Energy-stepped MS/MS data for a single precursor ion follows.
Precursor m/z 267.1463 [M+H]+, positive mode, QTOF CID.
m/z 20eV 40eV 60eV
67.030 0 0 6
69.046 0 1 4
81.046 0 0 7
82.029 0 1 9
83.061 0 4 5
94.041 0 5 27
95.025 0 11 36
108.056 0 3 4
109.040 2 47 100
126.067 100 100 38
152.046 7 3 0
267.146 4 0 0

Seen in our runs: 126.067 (C5H8N3O+) tops the low-energy scan, 109.040 (C5H5N2O+) tops the high-energy scan.
Fragments: 126.067 C5H8N3O+; 109.040 C5H5N2O+; 95.025 C4H3N2O+; 94.041 C4H4N3+
Formula: C12H18N4O3
Name: 3-(2-methoxypyrimidin-4-yl)-1-[(oxan-4-yl)methyl]urea
Smiles: COc1nccc(NC(=O)NCC2CCOCC2)n1
